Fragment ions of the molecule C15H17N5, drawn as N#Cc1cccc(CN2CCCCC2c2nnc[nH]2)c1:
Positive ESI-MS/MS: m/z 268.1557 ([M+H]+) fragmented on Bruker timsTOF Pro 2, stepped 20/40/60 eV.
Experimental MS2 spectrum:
89.0396 14 C7H5+
116.0505 65 C8H6N+
199.1242 100 C13H15N2+
268.1564 27 C15H18N5+
CCS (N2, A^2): 165.8
